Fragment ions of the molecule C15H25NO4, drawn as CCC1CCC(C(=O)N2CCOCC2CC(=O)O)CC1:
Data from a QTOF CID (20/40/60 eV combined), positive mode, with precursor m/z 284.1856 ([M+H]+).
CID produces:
ProductMz	intensity	label
69.0710	8	C5H9+
86.0612	43	C4H8NO+
111.1177	81	C8H15+
128.0713	2	C6H10NO2+
139.1127	6	C9H15O+
146.0822	100	C6H12NO3+
224.1654	6	C13H22NO2+
266.1758	10	C15H24NO3+
284.1863	15	C15H26NO4+
